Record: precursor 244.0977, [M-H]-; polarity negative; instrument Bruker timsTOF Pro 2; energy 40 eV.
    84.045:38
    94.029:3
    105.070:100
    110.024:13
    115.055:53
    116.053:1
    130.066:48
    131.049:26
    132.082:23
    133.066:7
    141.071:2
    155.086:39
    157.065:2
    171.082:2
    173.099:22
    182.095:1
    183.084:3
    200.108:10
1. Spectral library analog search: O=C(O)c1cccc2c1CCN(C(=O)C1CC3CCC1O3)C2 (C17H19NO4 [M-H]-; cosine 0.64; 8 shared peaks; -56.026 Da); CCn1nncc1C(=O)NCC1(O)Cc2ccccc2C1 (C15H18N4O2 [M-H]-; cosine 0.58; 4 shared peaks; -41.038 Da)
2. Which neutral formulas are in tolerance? C14H15NO3 (-0.9 ppm), C6H17ClFN5O2 (-2.1 ppm), C8H16N5O2P (+3.3 ppm), C7H12FN7O2 (+5.4 ppm), C12H14F3NO (+9.1 ppm); 11 CHNOPSFCl formulas within 10 ppm
3. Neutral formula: C14H15NO3
4. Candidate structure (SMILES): O=C(O)C1CC1C(=O)NCC1Cc2ccccc21
